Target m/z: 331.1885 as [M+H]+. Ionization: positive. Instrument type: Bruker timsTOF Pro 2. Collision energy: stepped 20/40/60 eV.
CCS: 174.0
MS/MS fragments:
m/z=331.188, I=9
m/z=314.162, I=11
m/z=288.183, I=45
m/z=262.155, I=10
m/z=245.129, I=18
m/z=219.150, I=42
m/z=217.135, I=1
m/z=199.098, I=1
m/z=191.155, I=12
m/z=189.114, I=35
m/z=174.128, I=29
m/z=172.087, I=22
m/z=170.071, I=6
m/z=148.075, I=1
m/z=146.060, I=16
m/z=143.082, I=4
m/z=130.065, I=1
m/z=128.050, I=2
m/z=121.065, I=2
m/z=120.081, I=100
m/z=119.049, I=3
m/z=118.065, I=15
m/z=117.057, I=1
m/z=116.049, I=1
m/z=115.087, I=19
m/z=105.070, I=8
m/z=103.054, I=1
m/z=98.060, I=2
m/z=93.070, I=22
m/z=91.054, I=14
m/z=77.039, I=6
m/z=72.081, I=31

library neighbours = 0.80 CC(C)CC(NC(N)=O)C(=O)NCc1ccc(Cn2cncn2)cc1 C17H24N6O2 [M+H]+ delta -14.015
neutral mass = 330.1804
formula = C16H22N6O2
precursor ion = C16H23N6O2+
fragments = 288.183 C15H22N5O+; 219.150 C13H19N2O+; 189.114 C10H13N4+; 120.081 C8H10N+; 72.081 C4H10N+
neutral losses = CHNO (isocyanic acid) to 288.183
smiles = CC(C)C(NC(N)=O)C(=O)NCc1ccccc1Cn1cncn1
